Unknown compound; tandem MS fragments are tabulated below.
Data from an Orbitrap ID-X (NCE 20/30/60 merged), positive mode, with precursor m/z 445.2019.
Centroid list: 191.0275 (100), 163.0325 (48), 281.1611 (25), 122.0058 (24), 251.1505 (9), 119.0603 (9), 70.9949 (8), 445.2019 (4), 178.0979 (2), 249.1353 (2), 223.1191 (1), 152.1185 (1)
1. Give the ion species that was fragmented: [M+H]+
2. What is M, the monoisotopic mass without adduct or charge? 444.1944
3. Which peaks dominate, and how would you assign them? 281.1611 C13H21N4O3+, 191.0275 C9H7N2OS+, 163.0325 C8H7N2S+
4. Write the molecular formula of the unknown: C21H28N6O3S
5. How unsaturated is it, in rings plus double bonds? 11
6. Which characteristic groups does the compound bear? amide, methoxy, piperidine, thiazole
7. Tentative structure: CCn1c(C2CCN(C(=O)c3sc(-n4cccc4)nc3C)CC2)nn(CCOC)c1=O
